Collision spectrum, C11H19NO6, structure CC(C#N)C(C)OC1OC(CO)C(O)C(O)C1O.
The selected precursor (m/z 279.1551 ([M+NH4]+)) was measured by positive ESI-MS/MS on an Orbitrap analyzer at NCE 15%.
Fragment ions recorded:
high (30-100%) at m/z 145.0495	85.0281	163.0599.
mid (5-30%) at m/z 262.1286	127.0387	97.0281.
